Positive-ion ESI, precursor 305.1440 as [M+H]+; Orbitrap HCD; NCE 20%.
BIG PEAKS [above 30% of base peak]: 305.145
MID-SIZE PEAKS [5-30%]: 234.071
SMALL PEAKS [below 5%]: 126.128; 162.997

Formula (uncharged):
C15H20N4OS
What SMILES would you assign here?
O=C(NCCCCN1CCCC1)c1ccc2nsnc2c1
